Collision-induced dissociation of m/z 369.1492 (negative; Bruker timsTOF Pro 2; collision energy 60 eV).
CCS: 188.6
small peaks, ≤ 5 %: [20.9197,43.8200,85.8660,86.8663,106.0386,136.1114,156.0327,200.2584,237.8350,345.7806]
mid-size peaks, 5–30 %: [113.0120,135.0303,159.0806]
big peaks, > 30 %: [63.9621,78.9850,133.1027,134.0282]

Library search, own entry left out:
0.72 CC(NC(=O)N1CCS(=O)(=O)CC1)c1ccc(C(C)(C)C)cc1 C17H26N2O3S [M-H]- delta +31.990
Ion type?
[M+HCOO]-
What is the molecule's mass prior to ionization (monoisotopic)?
324.1508
Which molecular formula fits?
C16H24N2O3S
Deduced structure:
C1CN(C(=O)NCCc2c(C)cc(C)cc2C)CCS1(=O)=O
